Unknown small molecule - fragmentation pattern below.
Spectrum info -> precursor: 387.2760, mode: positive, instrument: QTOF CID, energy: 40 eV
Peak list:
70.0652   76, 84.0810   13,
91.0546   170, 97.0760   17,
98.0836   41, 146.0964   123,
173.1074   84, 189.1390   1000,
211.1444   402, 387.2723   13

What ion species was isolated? [M+H]+
What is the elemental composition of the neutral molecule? C22H34N4O2
Moieties: amide; tertiary amine; benzene ring; piperazine; morpholine; pyrrolidine
Name: 2-(4-benzylpiperazin-1-yl)-1-{2-[(morpholin-4-yl)methyl]pyrrolidin-1-yl}ethan-1-one
Identify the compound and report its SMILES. O=C(CN1CCN(Cc2ccccc2)CC1)N1CCCC1CN1CCOCC1
